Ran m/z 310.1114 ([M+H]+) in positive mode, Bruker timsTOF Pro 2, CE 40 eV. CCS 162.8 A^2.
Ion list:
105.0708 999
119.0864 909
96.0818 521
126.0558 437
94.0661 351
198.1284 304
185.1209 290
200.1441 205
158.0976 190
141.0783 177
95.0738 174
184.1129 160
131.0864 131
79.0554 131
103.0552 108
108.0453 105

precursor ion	C15H20NO4S+
formula	C15H19NO4S
smiles	Cc1ccc(S(=O)(=O)N2CCCC3CC32C(=O)O)c(C)c1
